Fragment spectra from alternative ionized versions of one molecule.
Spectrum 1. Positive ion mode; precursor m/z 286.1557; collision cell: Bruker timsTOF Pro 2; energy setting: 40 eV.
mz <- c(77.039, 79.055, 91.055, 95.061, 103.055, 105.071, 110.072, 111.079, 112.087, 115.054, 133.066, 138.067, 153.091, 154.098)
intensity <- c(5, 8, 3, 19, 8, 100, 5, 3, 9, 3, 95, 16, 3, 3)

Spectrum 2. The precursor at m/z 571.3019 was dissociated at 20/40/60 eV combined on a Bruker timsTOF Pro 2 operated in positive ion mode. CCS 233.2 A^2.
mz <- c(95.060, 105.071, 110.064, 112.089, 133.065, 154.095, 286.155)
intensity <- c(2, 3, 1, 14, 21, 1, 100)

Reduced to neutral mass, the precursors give 285.1484 from 286.1557 as [M+H]+, 285.1473 from 571.3019 as [2M+H]+.
Question: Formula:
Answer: C16H19N3O2
Question: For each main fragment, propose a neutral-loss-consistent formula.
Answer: from the [2M+H]+ precursor, 286.155 C16H20N3O2+; 133.065 C9H9O+; 105.071 C8H9+
Question: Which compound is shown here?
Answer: 2-(3,4-dihydro-2H-1-benzopyran-4-yl)-N-(3,5-dimethyl-1H-pyrazol-4-yl)acetamide
Question: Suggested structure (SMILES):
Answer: Cc1n[nH]c(C)c1NC(=O)CC1CCOc2ccccc21
